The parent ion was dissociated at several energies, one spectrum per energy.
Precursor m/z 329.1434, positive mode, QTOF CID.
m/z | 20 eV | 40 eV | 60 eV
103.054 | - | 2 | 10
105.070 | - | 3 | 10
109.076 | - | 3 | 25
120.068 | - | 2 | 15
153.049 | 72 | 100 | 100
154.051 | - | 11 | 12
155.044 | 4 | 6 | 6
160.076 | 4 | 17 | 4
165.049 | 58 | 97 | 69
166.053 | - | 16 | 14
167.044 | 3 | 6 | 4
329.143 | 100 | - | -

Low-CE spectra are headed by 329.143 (C17H21N4OS+); high-CE spectra are headed by 153.049 (C7H9N2S+).
adduct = [M+H]+
fragments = 165.049 C8H9N2S+, 160.076 C10H10NO+, 153.049 C7H9N2S+, 103.054 C8H7+
formula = C17H20N4OS
smiles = c1ccc(CCNCc2c(C)nc3sc(C)cn23)cc1C(N)=O
